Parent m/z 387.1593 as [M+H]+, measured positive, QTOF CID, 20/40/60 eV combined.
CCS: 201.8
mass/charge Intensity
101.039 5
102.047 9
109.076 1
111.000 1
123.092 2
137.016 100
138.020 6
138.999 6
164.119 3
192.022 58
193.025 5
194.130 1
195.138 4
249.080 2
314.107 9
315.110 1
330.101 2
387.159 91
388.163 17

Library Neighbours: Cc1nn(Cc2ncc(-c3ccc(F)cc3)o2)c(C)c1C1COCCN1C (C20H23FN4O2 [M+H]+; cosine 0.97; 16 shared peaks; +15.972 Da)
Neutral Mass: 386.1510
Candidate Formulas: C20H23ClN4O2 (+2.8 ppm), C23H19FN4O (-5.9 ppm), C10H27ClN10S2 (-7.7 ppm), C14H28ClFN4O3S (-8.9 ppm); 112 CHNOPSFCl formulas within 10 ppm
Formula: C20H23ClN4O2
Smiles: Cc1nn(Cc2ncc(-c3ccc(Cl)cc3)o2)c(C)c1C1COCCN1C
